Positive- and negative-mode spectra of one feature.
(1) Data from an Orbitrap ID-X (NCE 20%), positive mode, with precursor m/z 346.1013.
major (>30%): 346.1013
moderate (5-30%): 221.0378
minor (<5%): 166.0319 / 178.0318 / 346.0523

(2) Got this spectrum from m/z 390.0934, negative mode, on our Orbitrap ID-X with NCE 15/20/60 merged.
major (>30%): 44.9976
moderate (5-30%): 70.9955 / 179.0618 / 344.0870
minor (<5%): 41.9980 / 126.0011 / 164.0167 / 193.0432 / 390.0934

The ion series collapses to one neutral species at 345.0940 from 346.1013 as [M+H]+, 345.0952 from 390.0934 as [M+HCOO]-.
FORMULA: C17H16FN3O2S
FRAGMENTS: from the [M+H]+ precursor, 221.0378 C10H9N2O2S+; 178.0318 C9H8NOS+
SMILES: c1(-c2nc(C)c(CNC(=O)NCc3ccc(F)cc3)s2)ccco1
